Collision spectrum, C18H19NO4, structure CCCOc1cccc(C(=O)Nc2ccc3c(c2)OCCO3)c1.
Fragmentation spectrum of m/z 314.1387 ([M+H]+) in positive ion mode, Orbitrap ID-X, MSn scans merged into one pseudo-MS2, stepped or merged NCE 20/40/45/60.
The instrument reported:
s (>30%): 65.0385 [C5H5+],121.0283 [C7H5O2+],163.0752 [C10H11O2+],314.1385 [C18H20NO4+]
m (5-30%): 51.0229,80.0130,95.0490 [C6H7O+],111.0440,150.0549 [C8H8NO2+],153.0909
w (<5%): 41.0386 [C3H5+],43.0542 [C3H7+],52.0181,77.0384 [C6H5+],78.0337 [C5H4N+],93.0334 [C6H5O+],104.0494 [C7H6N+],106.0286 [C6H4NO+],178.0498 [C9H8NO3+]
